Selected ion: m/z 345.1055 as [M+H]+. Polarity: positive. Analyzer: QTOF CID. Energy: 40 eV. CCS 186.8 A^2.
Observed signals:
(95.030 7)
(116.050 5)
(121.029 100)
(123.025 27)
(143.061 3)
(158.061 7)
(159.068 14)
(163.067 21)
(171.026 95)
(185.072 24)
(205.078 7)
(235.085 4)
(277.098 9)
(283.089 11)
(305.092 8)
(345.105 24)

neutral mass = 344.0972
precursor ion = C18H15F2N2O3+
fragments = 305.092 C18H13N2O3+, 235.085 C15H11N2O+, 171.026 C8H5F2O2+, 159.068 C10H9NO+, 116.050 C8H6N+, 95.030 C6H4F+
formula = C18H14F2N2O3
rdbe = 12
groups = amide; benzene ring
smiles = Cc1ncc(-c2ccc(NC(=O)c3ccccc3OC(F)F)cc2)o1
